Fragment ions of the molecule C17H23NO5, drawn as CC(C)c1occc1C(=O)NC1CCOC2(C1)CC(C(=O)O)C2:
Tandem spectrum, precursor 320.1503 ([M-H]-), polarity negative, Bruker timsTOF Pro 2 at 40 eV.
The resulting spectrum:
strong (>30%): 109.0662 [C7H9O-] 136.0762 [C8H10NO-] 152.0718 [C8H10NO2-]
medium (5-30%): 107.0504 [C7H7O-] 110.0608 [C6H8NO-] 123.0325 [C6H5NO2-] 124.0762 [C7H10NO-] 134.0605 [C8H8NO-] 135.0445 [C8H7O2-] 137.0474 150.0920 [C9H12NO-] 163.0637 [C9H9NO2-] 178.0876 [C10H12NO2-] 204.1392 [C13H18NO-] 221.1064 [C12H15NO3-] 320.1512 [C17H22NO5-]
